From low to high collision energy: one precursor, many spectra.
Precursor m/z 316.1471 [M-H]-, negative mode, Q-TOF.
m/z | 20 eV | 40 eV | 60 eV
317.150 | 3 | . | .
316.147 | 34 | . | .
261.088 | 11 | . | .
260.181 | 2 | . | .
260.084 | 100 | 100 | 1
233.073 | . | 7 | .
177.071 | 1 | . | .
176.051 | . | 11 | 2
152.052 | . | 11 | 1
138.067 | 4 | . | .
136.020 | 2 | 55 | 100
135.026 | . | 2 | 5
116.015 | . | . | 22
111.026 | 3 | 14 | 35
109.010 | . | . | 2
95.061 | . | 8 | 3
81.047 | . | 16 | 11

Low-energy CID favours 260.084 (C13H11FN3O2-), whereas high-energy CID favours 136.020 (C7H3FNO-).
Question: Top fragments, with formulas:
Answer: 260.084 C13H11FN3O2-, 176.051 C10H7FNO-, 152.052 C8H7FNO-, 136.020 C7H3FNO-, 111.026 C6H4FO-
Question: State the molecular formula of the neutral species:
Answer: C17H20FN3O2
Question: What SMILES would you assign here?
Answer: Cc1cc(C(=O)NC2CC(C)(C)Oc3cc(F)ccc32)n(C)n1
